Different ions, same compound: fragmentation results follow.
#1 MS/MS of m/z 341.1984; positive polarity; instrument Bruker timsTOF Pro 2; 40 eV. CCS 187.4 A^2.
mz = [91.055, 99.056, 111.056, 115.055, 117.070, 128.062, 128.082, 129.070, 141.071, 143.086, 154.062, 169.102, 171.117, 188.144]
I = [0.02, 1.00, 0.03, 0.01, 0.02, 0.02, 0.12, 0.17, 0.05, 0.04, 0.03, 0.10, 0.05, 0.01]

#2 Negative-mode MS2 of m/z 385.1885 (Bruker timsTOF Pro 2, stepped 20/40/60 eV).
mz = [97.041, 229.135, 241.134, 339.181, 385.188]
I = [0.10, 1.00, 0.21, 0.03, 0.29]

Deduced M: 340.1911 from 341.1984 as [M+H]+; 340.1903 from 385.1885 as [M+HCOO]-.
Question: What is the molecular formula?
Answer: C19H24N4O2
Question: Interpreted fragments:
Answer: from the [M+HCOO]- precursor, 241.134 C15H17N2O-, 229.135 C14H17N2O-, 97.041 C4H5N2O-
Question: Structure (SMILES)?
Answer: Cc1noc(CCNC(=O)NC2C3CCC2Cc2ccccc2C3)n1
